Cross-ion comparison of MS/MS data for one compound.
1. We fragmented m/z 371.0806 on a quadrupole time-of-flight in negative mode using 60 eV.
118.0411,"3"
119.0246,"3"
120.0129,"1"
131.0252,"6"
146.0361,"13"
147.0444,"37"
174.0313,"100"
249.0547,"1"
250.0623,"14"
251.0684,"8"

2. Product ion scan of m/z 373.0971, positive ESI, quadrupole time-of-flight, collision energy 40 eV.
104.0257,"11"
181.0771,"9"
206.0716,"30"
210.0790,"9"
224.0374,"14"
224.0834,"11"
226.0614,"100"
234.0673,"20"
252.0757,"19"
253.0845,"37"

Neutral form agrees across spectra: 372.0879 from 371.0806 as [M-H]-; 372.0898 from 373.0971 as [M+H]+.
Provide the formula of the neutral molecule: C17H16N4O4S
Assigned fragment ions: from the [M-H]- precursor, 250.0623 C14H8N3O2-, 174.0313 C8H4N3O2-, 146.0361 C7H4N3O-, 131.0252 C7H3N2O-
Predicted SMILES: O=C(Nc1ccc2[nH]c(=O)[nH]c2c1)c1cccc(S(=O)(=O)NC2CC2)c1
